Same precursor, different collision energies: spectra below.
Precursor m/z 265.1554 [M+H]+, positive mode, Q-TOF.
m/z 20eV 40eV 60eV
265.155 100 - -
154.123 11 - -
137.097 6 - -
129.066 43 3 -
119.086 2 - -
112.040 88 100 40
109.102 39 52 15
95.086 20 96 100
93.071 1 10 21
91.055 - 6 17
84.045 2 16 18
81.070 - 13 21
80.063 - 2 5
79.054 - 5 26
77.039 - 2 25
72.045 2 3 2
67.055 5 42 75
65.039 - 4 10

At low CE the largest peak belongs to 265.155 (C14H21N2O3+); by high CE, 95.086 (C7H11+) is largest.
Q: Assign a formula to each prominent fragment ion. 154.123 C9H16NO+, 129.066 C5H9N2O2+, 112.040 C5H6NO2+, 109.102 C8H13+, 95.086 C7H11+, 93.071 C7H9+, 91.055 C7H7+, 84.045 C4H6NO+. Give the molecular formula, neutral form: C14H20N2O3. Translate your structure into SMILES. COc1cc(CNC(=O)CC2CC3CCC2C3)on1.
